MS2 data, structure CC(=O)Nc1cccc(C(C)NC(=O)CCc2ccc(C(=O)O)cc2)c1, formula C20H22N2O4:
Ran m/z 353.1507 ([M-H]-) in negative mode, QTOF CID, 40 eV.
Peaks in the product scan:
[309.1616,41] [267.1506,100] [161.0728,19] [160.0769,50] [148.0769,10]
[134.0610,13] [118.0666,20] [92.0505,7]
Collision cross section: 182.5
